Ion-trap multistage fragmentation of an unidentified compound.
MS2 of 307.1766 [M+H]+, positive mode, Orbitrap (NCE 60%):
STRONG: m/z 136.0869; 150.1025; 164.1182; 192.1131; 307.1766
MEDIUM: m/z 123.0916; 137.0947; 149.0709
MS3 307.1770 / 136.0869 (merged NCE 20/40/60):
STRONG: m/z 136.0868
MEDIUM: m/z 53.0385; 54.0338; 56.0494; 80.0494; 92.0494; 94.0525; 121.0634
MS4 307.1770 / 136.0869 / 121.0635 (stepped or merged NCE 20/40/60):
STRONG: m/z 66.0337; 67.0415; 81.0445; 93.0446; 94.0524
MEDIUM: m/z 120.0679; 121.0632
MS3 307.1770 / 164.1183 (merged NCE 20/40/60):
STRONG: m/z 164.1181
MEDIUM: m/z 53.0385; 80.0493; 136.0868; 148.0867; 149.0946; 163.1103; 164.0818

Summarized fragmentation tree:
C15H23N4O3+, minus C8H13NO3 gives C7H10N3+, minus CH3 gives C6H7N3+
C15H23N4O3+, minus C6H9NO3 gives C9H14N3+
formula: C15H22N4O3
smiles: CCc1cc(N2CCOC(C(=O)N3CCOCC3)C2)ncn1
